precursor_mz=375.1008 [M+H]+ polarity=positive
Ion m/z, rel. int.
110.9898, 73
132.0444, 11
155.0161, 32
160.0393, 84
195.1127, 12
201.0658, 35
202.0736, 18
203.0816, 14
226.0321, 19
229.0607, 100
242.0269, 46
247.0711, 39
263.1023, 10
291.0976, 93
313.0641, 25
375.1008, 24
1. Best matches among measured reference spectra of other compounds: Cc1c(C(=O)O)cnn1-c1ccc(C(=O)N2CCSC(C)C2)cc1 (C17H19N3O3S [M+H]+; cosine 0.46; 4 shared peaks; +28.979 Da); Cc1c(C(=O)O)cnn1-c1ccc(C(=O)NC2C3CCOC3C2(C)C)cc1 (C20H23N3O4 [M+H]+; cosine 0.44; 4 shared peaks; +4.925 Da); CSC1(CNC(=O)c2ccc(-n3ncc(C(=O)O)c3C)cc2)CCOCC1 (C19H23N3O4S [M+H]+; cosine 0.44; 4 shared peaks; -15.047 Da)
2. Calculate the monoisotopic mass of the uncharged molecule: 374.0936
3. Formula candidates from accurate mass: C18H18N2O5S (-0.3 ppm), C10H13F2N10O2P (+1.8 ppm), C10H17ClF6N4O2 (-2.4 ppm), C12H24Cl2N4O3S (-2.9 ppm); 78 CHNOPSFCl formulas within 5 ppm
4. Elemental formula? C18H18N2O5S
5. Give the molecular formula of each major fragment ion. 291.0976 C14H15N2O5+, 229.0607 C12H9N2O3+, 160.0393 C9H6NO2+
6. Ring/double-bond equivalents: 11
7. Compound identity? 4-hydroxy-1-[2-(2-hydroxyethoxy)ethyl]-2-pyridin-2-yl-3-(thiophene-2-carbonyl)-2H-pyrrol-5-one
8. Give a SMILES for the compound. O=C1C(O)=C(C(=O)c2cccs2)C(c2ccccn2)N1CCOCCO
9. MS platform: Orbitrap ID-X
10. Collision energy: NCE 30
